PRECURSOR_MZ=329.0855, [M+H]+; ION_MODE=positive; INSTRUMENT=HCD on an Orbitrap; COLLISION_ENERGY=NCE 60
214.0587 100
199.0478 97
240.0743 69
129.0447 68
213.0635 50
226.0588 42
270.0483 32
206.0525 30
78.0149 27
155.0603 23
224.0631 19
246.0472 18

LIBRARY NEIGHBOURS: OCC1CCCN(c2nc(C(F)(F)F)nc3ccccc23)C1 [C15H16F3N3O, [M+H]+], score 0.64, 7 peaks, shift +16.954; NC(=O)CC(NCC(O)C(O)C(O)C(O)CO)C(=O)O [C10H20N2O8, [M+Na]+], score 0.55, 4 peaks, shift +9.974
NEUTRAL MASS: 328.0783
CANDIDATE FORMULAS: C13H11F3N4O3 (-0.3 ppm), C12H19Cl2F5 (-0.5 ppm), C9H15F6N2O2P (+2.1 ppm), C10H21ClN4O2S2 (-3.7 ppm); 43 CHNOPSFCl formulas within 5 ppm
FORMULA: C13H11F3N4O3
FRAGMENTS: 240.0743 C11H9F3N3+, 226.0588 C10H7F3N3+, 214.0587 C9H7F3N3+, 199.0478 C9H6F3N2+, 129.0447 C8H5N2+
SMILES: NC(=O)CC(Nc1nc(C(F)(F)F)nc2ccccc12)C(=O)O
